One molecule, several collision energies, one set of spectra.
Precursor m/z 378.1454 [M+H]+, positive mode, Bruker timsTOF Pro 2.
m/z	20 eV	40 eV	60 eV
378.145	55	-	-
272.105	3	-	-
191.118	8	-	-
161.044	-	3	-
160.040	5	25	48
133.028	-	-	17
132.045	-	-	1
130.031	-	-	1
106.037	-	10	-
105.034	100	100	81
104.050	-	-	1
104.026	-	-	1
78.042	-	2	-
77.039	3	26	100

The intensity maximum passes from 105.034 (C7H5O+) at low energy to 77.039 (C6H5+) at high energy.
fragments: 160.040 C9H6NO2+; 133.028 C8H5O2+; 105.034 C7H5O+; 77.039 C6H5+
formula: C21H19N3O4
name: 2-[2-(4-benzoylpiperazin-1-yl)-2-oxoethyl]-2,3-dihydro-1H-isoindole-1,3-dione
smiles: O=C(CN1C(=O)c2ccccc2C1=O)N1CCN(C(=O)c2ccccc2)CC1
